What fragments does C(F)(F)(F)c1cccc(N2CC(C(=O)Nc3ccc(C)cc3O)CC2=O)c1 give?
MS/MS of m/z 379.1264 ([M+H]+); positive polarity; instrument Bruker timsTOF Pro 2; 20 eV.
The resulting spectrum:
124.0762 , 14
174.0530 , 47
178.0866 , 2
188.0711 , 22
206.0818 , 100
228.0642 , 3
379.1273 , 27
